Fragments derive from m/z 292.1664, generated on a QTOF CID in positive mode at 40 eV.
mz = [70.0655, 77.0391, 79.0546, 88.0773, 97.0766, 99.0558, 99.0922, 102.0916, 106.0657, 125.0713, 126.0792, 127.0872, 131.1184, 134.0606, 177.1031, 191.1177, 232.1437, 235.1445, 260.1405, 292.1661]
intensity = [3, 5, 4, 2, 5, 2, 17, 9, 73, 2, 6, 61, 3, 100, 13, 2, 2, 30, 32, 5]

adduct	[M+H]+
neutral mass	291.1583
formula	C15H21N3O3
neutral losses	CH4O (methanol) to 260.1405
smiles	Cc1ccc(CC(=O)N2CCN(CCOC)C(=O)C2)cn1
